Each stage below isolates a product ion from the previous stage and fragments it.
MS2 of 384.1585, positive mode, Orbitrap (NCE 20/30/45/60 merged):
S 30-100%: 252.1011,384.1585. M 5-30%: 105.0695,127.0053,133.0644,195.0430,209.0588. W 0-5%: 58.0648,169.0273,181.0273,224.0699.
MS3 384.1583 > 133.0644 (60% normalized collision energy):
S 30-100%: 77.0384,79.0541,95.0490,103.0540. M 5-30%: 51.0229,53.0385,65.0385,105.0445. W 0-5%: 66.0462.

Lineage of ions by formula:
C20H23ClN5O+ -(C11H14ClN5)-> C9H9O+
{"adduct": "[M+H]+", "formula": "C20H22ClN5O", "smiles": "O=C(CCc1ccccc1)N1CCCN(c2nnc3ccc(Cl)cn23)CC1", "name": "1-(4-{6-CHLORO-[1,2,4]TRIAZOLO[4,3-A]PYRIDIN-3-YL}-1,4-DIAZEPAN-1-YL)-3-PHENYLPROPAN-1-ONE"}
